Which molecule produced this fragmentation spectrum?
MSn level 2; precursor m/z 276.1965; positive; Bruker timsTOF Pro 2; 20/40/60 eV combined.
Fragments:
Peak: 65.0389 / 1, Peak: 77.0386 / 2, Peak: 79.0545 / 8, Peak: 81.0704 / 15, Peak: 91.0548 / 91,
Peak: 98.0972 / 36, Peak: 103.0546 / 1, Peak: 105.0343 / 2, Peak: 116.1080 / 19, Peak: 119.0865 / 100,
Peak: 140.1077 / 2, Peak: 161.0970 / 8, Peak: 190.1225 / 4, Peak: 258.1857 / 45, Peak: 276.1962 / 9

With [M+H]+ as the ion type, we get M = 276.1965 - 1.0073 = 275.1892.
How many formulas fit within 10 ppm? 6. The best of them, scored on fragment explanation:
C10H25N7S 0.0 ppm, 19%
C14H26FNO3 -1.6 ppm, 35%
C17H25NO2 +2.5 ppm, 100%
C10H22FN7O +8.1 ppm, 41%
C14H29NO2S -9.7 ppm, 22%
The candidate C17H25NO2 wins on explained fragment intensity; error +2.5 ppm, RDBE 6.
Breaking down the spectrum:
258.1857 C17H24NO+, loss of water (H2O)
119.0865 C9H11+, loss of C8H15NO2
116.1080 C6H14NO+, loss of C11H12O
98.0972 C6H12N+, loss of C11H14O2
81.0704 C6H9+, loss of C11H17NO2
These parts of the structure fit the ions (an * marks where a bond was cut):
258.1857 *C1CCCC1CNC(=O)CC(C)(C)c1ccccc1
119.0865 *C(C)(C)c1ccccc1
116.1080 *NCC1CCCC1O
98.0972 *NCC1CCCC1*
Compound: N-{[(1R,2S)-2-hydroxycyclopentyl]methyl}-3-methyl-3-phenylbutanamide. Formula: C17H25NO2. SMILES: CC(C)(CC(=O)NCC1CCCC1O)c1ccccc1.
